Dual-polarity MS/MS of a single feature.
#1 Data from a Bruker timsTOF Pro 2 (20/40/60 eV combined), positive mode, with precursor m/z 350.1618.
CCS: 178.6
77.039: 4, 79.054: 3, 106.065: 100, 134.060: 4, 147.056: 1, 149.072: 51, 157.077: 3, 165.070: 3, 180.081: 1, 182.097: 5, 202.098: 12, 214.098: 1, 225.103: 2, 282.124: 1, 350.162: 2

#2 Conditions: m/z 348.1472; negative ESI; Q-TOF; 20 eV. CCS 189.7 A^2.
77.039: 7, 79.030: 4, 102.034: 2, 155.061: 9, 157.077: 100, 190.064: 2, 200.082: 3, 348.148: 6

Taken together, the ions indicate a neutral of 349.1545 from 350.1618 as [M+H]+; 349.1545 from 348.1472 as [M-H]-.
1. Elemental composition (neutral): C19H19N5O2
2. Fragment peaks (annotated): from the [M-H]- precursor, 200.082 C11H10N3O-, 157.077 C10H9N2-, 155.061 C10H7N2-, 79.030 C4H3N2-, 77.039 C6H5-
3. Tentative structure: NC(=O)Nc1ccc(CNC(=O)C(c2ccccc2)n2cccn2)cc1
